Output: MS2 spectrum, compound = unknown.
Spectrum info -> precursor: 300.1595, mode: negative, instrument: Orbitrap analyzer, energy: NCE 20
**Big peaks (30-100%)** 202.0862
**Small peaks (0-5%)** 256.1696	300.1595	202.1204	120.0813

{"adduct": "[M-H]-", "formula": "C18H23NO3", "smiles": "c1c(C)ccc(C)c1NC(=O)C1CC(=O)OC12CCCCC2"}
